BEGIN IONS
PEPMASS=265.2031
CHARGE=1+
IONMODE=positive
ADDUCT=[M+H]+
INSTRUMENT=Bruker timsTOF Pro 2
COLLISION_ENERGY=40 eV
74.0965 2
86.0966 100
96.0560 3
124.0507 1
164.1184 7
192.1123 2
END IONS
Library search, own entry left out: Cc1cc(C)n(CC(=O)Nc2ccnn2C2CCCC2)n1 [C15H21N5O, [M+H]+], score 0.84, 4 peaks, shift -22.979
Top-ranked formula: C14H24N4O
The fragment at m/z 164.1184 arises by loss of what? C5H11NO
In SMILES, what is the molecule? C(=O)(CN(CC)CC)Nc1cc(C2CCCC2)[nH]n1
Compound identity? N-(5-cyclopentyl-1H-pyrazol-3-yl)-2-(diethylamino)acetamide
